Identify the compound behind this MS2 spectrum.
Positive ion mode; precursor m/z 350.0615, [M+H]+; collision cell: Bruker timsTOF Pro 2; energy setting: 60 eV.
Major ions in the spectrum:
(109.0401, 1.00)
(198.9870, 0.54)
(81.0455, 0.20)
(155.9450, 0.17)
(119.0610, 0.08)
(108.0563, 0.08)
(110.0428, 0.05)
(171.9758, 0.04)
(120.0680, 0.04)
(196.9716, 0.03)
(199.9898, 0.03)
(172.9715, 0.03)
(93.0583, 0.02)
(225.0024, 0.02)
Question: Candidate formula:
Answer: C14H16BrN5O
Question: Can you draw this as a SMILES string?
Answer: Cc1nc(C(=O)N2CCN(c3ccc(Br)cn3)CC2)c[nH]1
